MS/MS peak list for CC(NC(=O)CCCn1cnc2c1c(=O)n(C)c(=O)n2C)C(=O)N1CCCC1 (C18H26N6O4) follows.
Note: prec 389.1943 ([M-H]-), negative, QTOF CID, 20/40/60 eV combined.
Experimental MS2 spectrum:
mass/charge	122.0361	164.0338	179.0576
Relative	8	21	100
label	-	-	C7H7N4O2-
CCS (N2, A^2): 199.2
